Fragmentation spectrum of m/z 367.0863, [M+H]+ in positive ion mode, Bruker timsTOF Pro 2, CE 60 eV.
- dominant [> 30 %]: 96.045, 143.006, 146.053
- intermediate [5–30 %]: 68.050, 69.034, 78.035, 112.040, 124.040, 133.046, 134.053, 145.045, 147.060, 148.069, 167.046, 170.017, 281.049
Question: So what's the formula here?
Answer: C17H16ClFN2O4
Question: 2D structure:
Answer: O=C1NC(=O)C2CN(C(=O)C3CCOC3c3ccc(Cl)c(F)c3)CC12
